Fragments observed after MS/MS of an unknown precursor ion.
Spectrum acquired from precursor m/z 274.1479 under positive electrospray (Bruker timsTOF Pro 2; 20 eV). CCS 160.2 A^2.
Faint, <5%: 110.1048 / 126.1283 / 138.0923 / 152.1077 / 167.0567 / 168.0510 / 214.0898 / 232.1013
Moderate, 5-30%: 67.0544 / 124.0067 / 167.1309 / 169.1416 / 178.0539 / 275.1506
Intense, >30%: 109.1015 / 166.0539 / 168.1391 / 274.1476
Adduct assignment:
[M+H]+
Exact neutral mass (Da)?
273.1399
Report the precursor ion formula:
C13H24NO3S+
Product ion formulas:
178.0539 C6H12NO3S+; 168.1391 C10H18NO+; 167.1309 C10H17NO+; 166.0539 C5H12NO3S+; 152.1077 C9H14NO+; 126.1283 C8H16N+; 109.1015 C8H13+; 67.0544 C5H7+
Which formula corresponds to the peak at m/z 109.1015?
C8H13+
Seeing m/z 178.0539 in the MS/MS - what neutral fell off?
C7H12
Elemental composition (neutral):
C13H23NO3S
Q: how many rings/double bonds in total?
3
Which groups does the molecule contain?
amide; piperidine
Canonical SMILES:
CC(C)S(=O)(=O)CC(=O)N1CCCC2CCCC21
What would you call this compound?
1-{octahydro-1H-cyclopenta[b]pyridin-1-yl}-2-(propane-2-sulfonyl)ethan-1-one
